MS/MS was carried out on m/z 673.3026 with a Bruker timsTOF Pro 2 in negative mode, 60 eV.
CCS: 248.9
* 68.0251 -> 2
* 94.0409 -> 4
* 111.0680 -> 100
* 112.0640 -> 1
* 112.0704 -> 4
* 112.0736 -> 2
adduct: [2M-H]-
formula: C18H19N5O2
precursor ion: C36H37N10O4-
fragments: 111.0680 C4H7N4-; 94.0409 C4H4N3-
groups: urea; benzene ring
smiles: CC(NC(=O)NCc1ccc(Oc2ccccc2)cc1)c1nc[nH]n1
